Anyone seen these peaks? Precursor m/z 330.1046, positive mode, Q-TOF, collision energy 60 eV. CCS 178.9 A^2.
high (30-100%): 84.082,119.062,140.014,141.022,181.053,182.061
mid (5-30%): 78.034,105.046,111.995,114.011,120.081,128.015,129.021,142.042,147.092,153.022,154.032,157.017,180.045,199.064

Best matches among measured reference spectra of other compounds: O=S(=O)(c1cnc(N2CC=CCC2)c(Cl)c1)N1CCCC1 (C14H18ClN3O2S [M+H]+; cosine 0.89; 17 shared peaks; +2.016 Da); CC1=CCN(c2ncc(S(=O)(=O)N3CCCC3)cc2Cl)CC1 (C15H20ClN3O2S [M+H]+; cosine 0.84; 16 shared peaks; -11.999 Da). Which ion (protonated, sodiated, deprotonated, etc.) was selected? [M+H]+. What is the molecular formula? C14H20ClN3O2S. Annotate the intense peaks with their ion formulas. 181.053 C9H10ClN2+, 141.022 C6H6ClN2+, 84.082 C5H10N+. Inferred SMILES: O=S(=O)(c1cnc(N2CCCCC2)c(Cl)c1)N1CCCC1.
